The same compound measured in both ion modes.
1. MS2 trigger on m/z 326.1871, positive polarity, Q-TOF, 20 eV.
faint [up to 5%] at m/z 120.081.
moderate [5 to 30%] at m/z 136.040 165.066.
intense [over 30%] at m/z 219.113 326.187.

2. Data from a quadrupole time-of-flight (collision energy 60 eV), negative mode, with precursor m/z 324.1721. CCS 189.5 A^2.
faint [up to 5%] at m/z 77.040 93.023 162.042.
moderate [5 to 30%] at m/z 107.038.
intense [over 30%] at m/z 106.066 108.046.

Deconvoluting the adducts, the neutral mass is 325.1798 from 326.1871 as [M+H]+, 325.1794 from 324.1721 as [M-H]-.
1. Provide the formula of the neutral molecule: C19H23N3O2
2. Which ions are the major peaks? from the [M+H]+ precursor, 219.113 C12H15N2O2+; 165.066 C8H9N2O2+; 136.040 C7H6NO2+; 120.081 C8H10N+
3. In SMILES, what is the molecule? Cc1cc(O)nc(C(=O)N2CCC(N(C)c3ccccc3)CC2)c1
4. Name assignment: 4-methyl-6-{4-[methyl(phenyl)amino]piperidine-1-carbonyl}pyridin-2-ol
